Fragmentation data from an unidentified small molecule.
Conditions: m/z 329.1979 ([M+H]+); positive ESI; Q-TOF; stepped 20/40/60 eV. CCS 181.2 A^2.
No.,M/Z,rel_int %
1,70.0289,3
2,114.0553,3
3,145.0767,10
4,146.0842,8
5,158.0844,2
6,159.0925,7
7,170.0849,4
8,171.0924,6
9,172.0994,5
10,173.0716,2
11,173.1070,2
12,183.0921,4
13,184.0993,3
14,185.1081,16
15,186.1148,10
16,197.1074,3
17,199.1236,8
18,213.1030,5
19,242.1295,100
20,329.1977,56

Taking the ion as [M+H]+, the neutral mass is 329.1979 - 1.0073 = 328.1906 Da.
Got 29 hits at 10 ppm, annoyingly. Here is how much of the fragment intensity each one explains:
C9H26FN8O2P +1.8 ppm, 89%
C18H24N4O2 +2.1 ppm, 100%
C11H21FN10O +6.8 ppm, 95%
C18H24N4O2 (+2.1 ppm, RDBE 9) gives the best fit to the product ions.
Here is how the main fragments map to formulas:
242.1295 C14H16N3O+, loss of morpholine (C4H9NO)
199.1236 C13H15N2+, loss of C5H10N2O2
186.1148 C12H14N2+, loss of C6H11N2O2
185.1081 C12H13N2+, loss of C6H12N2O2
145.0767 C9H9N2+, loss of C9H16N2O2
Which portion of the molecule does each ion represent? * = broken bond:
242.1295 *C(=O)N1CCCC(c2nc3cc(C)ccc3[nH]2)C1
199.1236 *CCCC(C*)c1nc2cc(C)ccc2[nH]1
145.0767 *C(*)c1nc2cc(C)ccc2[nH]1
Record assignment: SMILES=C1(c2nc3cc(C)ccc3[nH]2)CCCN(C(=O)N2CCOCC2)C1; formula=C18H24N4O2
